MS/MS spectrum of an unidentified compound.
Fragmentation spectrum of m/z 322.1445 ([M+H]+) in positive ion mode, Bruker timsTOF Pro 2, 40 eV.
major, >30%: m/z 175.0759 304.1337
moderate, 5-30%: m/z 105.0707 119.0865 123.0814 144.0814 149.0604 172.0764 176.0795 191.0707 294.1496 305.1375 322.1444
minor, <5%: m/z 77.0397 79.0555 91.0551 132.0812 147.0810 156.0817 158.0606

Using [M+H]+, the arithmetic 322.1445 - 1.0073 gives 321.1372 Da for M.
The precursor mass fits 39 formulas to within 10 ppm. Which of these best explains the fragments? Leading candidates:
C17H20FNO4 -1.3 ppm, 94%
C20H19NO3 +2.3 ppm, 93%
C10H17F2N7O3 +3.5 ppm, 94%
C14H20N5O2P +5.5 ppm, 94%
C13H16FN7O2 +7.1 ppm, 94%
Candidate C20H19NO3 preferred (+2.3 ppm, RDBE 12); candidates such as C17H20FNO4 achieve the same coverage only with more heteroatom kinds.
Main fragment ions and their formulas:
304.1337 C20H18NO2+, loss of water (H2O)
294.1496 C19H20NO2+, loss of carbon monoxide (CO)
175.0759 C11H11O2+, loss of C9H9NO
172.0764 C11H10NO+, loss of C9H10O2
158.0606 C10H8NO+, loss of C10H12O2
105.0707 C8H9+, loss of C12H11NO3
77.0397 C6H5+, loss of C14H15NO3; phenyl
Structural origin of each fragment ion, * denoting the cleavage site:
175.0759 *c1cc(=O)c2ccc(C)c(C)c2o1
105.0707 *c1c(C)cccc1C
In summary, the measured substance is Cc1cccc(C)c1NC(=O)c1cc(=O)c2ccc(C)c(C)c2o1, of composition C20H19NO3.
